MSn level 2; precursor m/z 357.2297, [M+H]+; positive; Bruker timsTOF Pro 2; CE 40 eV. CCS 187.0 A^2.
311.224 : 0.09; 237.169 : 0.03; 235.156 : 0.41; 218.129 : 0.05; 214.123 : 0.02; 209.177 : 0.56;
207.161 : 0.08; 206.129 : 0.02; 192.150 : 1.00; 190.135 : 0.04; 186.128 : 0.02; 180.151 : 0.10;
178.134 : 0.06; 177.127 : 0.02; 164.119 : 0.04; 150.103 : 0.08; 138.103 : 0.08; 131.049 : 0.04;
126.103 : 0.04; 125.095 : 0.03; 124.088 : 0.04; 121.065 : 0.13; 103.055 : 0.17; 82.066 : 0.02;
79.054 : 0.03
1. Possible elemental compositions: C14H34Cl2N6 (+0.6 ppm), C20H28N4O2 (+3.4 ppm), C16H33FO7 (+3.9 ppm), C25H28N2 (-7.9 ppm), C13H33FN6S2 (+9.0 ppm); 32 CHNOPSFCl formulas within 10 ppm
2. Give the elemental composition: C20H28N4O2
3. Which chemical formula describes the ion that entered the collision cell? C20H29N4O2+
4. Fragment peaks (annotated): 235.156 C12H19N4O+; 209.177 C11H21N4+; 192.150 C11H18N3+
5. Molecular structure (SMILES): C1(Cc2n[nH]c(C(C)C)n2)CCN(C(=O)C(O)Cc2ccccc2)CC1
